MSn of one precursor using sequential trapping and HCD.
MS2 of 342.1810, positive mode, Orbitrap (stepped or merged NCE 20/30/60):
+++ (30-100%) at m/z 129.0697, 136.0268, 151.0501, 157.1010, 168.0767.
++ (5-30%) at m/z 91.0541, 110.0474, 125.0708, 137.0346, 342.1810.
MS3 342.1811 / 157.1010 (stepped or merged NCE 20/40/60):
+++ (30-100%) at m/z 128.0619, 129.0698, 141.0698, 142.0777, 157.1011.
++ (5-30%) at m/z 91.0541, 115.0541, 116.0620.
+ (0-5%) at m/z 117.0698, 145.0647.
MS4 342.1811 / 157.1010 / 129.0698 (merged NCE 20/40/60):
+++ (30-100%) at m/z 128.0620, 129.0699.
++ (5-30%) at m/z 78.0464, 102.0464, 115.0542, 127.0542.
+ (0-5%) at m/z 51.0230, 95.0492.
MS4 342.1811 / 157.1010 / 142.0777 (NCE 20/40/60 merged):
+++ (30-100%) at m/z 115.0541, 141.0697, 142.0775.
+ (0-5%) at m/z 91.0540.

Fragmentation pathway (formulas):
C19H24N3O3+, minus C7H11N3O3 gives C12H13+, minus C2H4 gives C10H9+
C19H24N3O3+, minus C7H11N3O3 gives C12H13+, minus CH3 gives C11H10+
{"adduct": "[M+H]+", "formula": "C19H23N3O3", "smiles": "COc1ccc(NC(=O)NC(CC2CCOC2)c2ccccc2)cn1"}
